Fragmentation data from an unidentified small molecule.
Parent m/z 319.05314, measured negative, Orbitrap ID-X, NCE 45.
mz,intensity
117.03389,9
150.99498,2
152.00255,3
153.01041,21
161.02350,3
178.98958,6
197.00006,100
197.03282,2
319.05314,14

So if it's [M-H]-, the molecule itself is 319.05314 + 1.0073 = 320.0604 Da.
48 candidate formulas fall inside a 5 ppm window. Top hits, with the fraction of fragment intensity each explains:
C12H17ClN2O4S +2.1 ppm, 100%
C8H10F2N8O2S -3.5 ppm, 100%
C17H14ClFO3 -3.5 ppm, 99%
Equal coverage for C17H14ClFO3 and C12H17ClN2O4S in the MS/MS; the formula we report is C17H14ClFO3 (-3.5 ppm, RDBE 10).
The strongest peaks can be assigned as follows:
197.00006 C9H6ClO3-, loss of C8H7F
178.98958 C9H4ClO2-, loss of C8H9FO
161.02350 C9H5O3-, loss of C8H8ClF
153.01041 C8H6ClO-, loss of C9H7FO2
117.03389 C8H5O-, loss of C9H8ClFO2
Each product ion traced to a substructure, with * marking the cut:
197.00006 *OC(=O)C=Cc1ccc(Cl)c(O)c1
178.98958 *C(=O)C=Cc1ccc(Cl)c(O)c1
161.02350 *OC(=O)C=Cc1ccc(*)c(O)c1
153.01041 *C=Cc1ccc(Cl)c(O)c1
The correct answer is (E)-4-FLUOROPHENETHYL 3-(4-CHLORO-3-HYDROXYPHENYL)ACRYLATE, C17H14ClFO3, SMILES O=C(C=Cc1ccc(Cl)c(O)c1)OCCc1ccc(F)cc1.
Without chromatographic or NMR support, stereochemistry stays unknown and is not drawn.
